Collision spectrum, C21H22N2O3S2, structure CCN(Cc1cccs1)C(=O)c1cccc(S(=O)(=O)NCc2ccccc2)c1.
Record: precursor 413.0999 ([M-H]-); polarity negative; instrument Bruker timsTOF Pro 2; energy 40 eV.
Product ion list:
mz,intensity,formula
148.0765,46,C9H10NO-
170.0280,100,C7H8NO2S-
187.0220,36,
245.0531,63,C13H11NO2S-
277.9956,29,C12H8NO3S2-
317.0970,46,C16H17N2O3S-
329.0973,27,C17H17N2O3S-
413.0998,51,C21H21N2O3S2-
